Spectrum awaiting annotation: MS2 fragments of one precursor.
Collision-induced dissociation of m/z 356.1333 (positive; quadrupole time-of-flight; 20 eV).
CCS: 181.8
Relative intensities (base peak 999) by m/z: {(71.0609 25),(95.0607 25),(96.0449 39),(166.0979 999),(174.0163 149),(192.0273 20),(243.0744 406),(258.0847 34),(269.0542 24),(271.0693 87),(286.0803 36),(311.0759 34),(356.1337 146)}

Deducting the [M+H]+ adduct from the precursor gives 356.1333 - 1.0073 = 355.1260 Da.
Candidate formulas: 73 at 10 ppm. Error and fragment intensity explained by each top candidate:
C10H22N5O7P +1.0 ppm, 100%
C15H16F3N5O2 +1.2 ppm, 100%
C10H17ClF3N9 +3.6 ppm, 100%
C18H15F2N5O +4.4 ppm, 100%
Explained-intensity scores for C15H16F3N5O2 and C10H22N5O7P are indistinguishable; the molecular formula is C15H16F3N5O2 (+1.2 ppm, RDBE 9).
Reading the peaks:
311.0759 C13H10F3N4O2+, loss of dimethylamine or ethylamine (C2H7N)
243.0744 C11H10F3N2O+, loss of C4H7N3O
174.0163 C7H3F3NO+, loss of C8H14N4O
166.0979 C8H12N3O+, loss of C7H5F3N2O
96.0449 C5H6NO+, loss of C10H11F3N4O
Substructures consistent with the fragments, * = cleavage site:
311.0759 *c1noc(C2CCCN2C(=O)c2ccnc(C(F)(F)F)c2)n1
243.0744 *C1CCCN1C(=O)c1ccnc(C(F)(F)F)c1
174.0163 *C(=O)c1ccnc(C(F)(F)F)c1
166.0979 *CCCC(*)c1nc(N(C)C)no1
Matched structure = N,N-dimethyl-5-{1-[2-(trifluoromethyl)pyridine-4-carbonyl]pyrrolidin-2-yl}-1,2,4-oxadiazol-3-amine, C15H16F3N5O2, CN(C)c1noc(C2CCCN2C(=O)c2ccnc(C(F)(F)F)c2)n1
